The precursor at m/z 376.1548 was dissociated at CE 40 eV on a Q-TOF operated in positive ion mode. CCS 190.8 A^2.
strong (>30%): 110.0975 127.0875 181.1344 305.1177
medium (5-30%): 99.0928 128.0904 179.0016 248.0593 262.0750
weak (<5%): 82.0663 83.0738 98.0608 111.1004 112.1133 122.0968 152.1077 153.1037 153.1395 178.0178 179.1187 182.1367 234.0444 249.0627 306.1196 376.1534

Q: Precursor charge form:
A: [M+H]+
Q: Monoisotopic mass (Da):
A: 375.1462
Q: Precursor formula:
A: C18H23ClN5O2+
Q: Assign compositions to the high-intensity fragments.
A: 181.1344 C10H17N2O+; 127.0875 C6H11N2O+; 110.0975 C7H12N+
Q: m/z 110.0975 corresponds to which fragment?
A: C7H12N+
Q: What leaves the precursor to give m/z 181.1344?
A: C8H6ClN3O
Q: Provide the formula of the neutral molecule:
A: C18H22ClN5O2
Q: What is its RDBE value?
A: 10
Q: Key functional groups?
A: amide, lactam, tertiary amine, benzene ring, piperidine, pyrazole, aryl chloride
Q: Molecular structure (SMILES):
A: CN1CCC(N2CCC(NC(=O)c3n[nH]c4ccc(Cl)cc34)CC2)C1=O
